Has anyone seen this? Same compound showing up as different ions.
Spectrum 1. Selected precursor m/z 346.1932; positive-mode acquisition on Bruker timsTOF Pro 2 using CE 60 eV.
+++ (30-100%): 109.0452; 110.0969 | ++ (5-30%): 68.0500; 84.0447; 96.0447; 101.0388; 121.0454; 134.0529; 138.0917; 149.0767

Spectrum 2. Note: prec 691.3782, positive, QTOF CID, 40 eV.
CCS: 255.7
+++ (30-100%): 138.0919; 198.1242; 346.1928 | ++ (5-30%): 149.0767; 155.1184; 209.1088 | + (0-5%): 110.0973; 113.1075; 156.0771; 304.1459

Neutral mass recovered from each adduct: 345.1859 from 346.1932 as [M+H]+, 345.1855 from 691.3782 as [2M+H]+.
Which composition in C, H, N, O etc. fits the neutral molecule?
C19H24FN3O2
Which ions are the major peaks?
from the [2M+H]+ precursor, 346.1928 C19H25FN3O2+; 304.1459 C16H19FN3O2+; 209.1088 C11H14FN2O+; 198.1242 C9H16N3O2+; 155.1184 C8H15N2O+
Common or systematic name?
3-[1-(3-fluorophenyl)cyclobutyl]-1-[1-(2-methylcyclopropyl)-5-oxopyrrolidin-3-yl]urea
Annotated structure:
CC1CC1N1CC(NC(=O)NC2(c3cccc(F)c3)CCC2)CC1=O
